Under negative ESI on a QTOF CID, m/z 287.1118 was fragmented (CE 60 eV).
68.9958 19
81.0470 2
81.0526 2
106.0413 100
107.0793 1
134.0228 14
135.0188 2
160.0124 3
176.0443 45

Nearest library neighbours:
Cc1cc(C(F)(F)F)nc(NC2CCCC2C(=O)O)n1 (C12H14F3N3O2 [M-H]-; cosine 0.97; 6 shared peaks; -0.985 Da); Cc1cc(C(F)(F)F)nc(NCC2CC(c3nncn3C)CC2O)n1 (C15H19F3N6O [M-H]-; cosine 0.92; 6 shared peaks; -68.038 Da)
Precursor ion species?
[M-H]-
Candidate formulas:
C10H20N6S2 (0.0 ppm), C12H23F3S2 (-0.9 ppm), C9H22ClFN4OS (+1.3 ppm), C12H15F3N4O (-2.5 ppm), C8H20N2O9 (+7.6 ppm); 32 CHNOPSFCl formulas within 10 ppm
Which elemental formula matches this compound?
C12H15F3N4O
Molecular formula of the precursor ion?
C12H14F3N4O-
Annotate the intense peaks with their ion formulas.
176.0443 C6H5F3N3-, 106.0413 C5H4N3-, 68.9958 CF3-
What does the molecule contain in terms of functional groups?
lactam, pyrimidine, trifluoromethyl
Tentative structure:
Cc1cc(C(F)(F)F)nc(NC2CCC(=O)NC2C)n1
